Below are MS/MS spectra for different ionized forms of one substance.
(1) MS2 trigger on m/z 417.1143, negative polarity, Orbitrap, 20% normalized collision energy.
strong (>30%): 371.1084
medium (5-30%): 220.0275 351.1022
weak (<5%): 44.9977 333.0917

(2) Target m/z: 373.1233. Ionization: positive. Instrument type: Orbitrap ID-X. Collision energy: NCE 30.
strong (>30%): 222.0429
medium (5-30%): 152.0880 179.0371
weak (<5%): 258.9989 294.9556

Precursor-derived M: 372.1161 from 417.1143 as [M+HCOO]-, 372.1160 from 373.1233 as [M+H]+.
1. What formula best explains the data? C16H19ClF2N4O2
2. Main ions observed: from the [M+H]+ precursor, 222.0429 C10H9ClN3O+; 179.0371 C9H8ClN2+; 152.0880 C6H12F2NO+
3. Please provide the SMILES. C(=O)(NCc1nc2cccc(Cl)c2n1C)N1CCC(F)(F)C(CO)C1
